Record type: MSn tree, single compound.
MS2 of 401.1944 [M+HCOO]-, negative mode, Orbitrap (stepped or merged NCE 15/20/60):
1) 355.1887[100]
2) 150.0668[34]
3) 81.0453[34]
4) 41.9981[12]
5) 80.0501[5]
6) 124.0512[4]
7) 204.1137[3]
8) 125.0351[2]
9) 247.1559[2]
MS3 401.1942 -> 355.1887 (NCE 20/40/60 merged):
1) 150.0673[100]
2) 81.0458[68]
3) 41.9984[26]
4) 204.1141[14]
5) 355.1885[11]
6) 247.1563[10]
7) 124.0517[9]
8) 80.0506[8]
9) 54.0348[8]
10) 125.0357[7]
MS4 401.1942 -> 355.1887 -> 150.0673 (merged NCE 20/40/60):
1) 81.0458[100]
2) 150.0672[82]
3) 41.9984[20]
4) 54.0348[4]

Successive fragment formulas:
C19H25N6O4- -(CH2O2)-> C18H23N6O2- -(C11H15N3O)-> C7H8N3O-
{"formula": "C18H24N6O2", "smiles": "Cc1cn[nH]c1C(=O)N1CCN(C(=O)c2[nH]ncc2C)C2CCCCC21"}
